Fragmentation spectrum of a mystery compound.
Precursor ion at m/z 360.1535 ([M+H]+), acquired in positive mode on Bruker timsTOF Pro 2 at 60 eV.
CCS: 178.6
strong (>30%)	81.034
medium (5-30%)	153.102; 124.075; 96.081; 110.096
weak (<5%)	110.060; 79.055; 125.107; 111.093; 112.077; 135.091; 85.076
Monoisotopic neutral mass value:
359.1457
Annotation, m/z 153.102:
C8H13N2O+
Anyone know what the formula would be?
C16H20F3N3O3
Identify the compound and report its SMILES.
O=C1NCC2C1CCCN2CC(=O)N(Cc1ccco1)CC(F)(F)F
